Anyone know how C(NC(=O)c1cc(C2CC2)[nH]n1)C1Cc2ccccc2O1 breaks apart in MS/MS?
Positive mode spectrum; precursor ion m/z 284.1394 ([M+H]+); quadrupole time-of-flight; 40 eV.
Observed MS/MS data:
m=77.0397;h=16 = C6H5+
m=79.0553;h=2 = C6H7+
m=105.0710;h=11 = C8H9+
m=107.0500;h=3 = C7H7O+
m=133.0658;h=9 = C9H9O+
m=135.0561;h=100 = C7H7N2O+
Ion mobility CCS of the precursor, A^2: 169.4
